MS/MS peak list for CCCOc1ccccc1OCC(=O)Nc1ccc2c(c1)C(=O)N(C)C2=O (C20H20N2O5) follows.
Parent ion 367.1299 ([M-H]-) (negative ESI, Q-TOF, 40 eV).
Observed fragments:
[(108.022,100)|(109.030,69)|(215.047,41)|(151.077,32)|(266.070,30)|(265.062,19)|(267.078,16)|(175.051,15)]
CCS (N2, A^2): 193.0
